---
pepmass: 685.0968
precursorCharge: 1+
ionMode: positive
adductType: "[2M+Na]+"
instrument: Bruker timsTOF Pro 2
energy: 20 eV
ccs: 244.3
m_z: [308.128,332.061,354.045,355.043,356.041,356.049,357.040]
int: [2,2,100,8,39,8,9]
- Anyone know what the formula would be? C16H14ClN3OS
